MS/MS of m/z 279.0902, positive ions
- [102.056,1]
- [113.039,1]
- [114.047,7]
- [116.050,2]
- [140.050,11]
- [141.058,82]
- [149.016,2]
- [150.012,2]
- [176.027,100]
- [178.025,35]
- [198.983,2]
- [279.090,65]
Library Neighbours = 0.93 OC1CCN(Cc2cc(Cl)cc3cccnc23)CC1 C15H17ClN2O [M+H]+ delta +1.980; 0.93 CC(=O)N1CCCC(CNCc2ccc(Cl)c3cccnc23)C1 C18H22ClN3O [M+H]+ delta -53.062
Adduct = [M+H]+
Formula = C14H15ClN2O2
Groups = alcohol; tertiary amine; benzene ring; pyridine; pyrrolidine; aryl chloride
Smiles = OC1CN(Cc2cc(Cl)cc3cccnc23)CC1O
Instrument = Bruker timsTOF Pro 2
Collision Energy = stepped 20/40/60 eV
Ccs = 159.8
